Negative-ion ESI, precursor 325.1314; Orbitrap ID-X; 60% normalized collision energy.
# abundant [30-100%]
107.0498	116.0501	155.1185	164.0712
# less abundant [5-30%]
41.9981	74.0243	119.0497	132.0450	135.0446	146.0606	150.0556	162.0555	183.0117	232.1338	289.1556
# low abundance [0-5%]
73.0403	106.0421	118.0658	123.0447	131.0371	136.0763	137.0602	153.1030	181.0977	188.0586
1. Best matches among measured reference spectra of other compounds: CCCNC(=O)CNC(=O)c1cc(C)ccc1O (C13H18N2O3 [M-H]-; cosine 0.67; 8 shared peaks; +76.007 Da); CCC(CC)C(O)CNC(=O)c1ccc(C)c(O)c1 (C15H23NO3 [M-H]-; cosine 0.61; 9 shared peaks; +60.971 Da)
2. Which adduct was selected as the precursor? [M+Cl]-
3. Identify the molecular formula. C16H22N2O3
4. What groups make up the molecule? amide; phenol; benzene ring
5. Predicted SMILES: Cc1ccc(O)c(C(=O)NCC(=O)NC2CCCCC2)c1
